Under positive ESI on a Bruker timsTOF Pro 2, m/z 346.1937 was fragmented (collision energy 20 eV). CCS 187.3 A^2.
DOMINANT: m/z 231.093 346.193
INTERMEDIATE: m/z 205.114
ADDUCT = [M+H]+
CANDIDATE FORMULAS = C10H27N5O8 (+1.3 ppm), C19H24FN3O2 (+3.4 ppm), C14H30F2NO4P (-4.7 ppm), C15H30ClF2NO3 (-5.2 ppm); 38 CHNOPSFCl formulas within 10 ppm
FORMULA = C19H24FN3O2
SMILES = CC(C)c1c(C(=O)NCC2CCCOC2)cnn1-c1ccc(F)cc1
